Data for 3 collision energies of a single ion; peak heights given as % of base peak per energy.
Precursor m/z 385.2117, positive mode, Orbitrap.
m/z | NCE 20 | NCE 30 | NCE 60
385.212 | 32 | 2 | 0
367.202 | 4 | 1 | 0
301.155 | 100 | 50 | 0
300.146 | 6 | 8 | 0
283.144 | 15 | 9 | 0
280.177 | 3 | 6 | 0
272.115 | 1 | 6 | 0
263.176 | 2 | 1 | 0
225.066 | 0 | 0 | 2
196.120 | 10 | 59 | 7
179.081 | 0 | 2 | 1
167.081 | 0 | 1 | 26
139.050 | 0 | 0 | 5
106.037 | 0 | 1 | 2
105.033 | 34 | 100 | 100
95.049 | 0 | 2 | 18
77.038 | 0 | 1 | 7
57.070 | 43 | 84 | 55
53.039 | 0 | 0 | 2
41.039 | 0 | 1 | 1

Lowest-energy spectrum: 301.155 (C17H21N2O3+) on top. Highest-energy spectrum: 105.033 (C7H5O+) on top.
{"adduct": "[M+H]+", "formula": "C22H28N2O4", "smiles": "CCOc1cc(NC(=O)C(C)(C)C)c(OCC)cc1NC(=O)c1ccccc1"}
